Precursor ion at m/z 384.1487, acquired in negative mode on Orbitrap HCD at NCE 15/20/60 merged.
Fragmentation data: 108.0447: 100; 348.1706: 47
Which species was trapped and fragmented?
[M+Cl]-
Neutral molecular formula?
C21H23N3O2
Q: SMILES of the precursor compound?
Cc1cc(OCC2CCN(C(=O)c3cc4ccccc4[nH]3)CC2)ccn1
